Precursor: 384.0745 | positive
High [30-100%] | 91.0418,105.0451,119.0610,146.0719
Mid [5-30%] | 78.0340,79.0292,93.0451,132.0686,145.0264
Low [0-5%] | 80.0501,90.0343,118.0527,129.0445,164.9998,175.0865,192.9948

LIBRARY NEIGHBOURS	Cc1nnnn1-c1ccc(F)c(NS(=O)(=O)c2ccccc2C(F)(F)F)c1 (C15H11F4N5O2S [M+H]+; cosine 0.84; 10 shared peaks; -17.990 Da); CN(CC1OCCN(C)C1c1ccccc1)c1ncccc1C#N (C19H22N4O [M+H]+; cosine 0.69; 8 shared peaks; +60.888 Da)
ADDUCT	[M+H]+
NEUTRAL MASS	383.0664
FORMULA	C15H12F3N5O2S
FRAGMENTS	145.0264 C7H4F3+
SMILES	Cc1nnnn1-c1cccc(NS(=O)(=O)c2ccccc2C(F)(F)F)c1
INSTRUMENT	Bruker timsTOF Pro 2
COLLISION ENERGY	60 eV
CCS	181.1
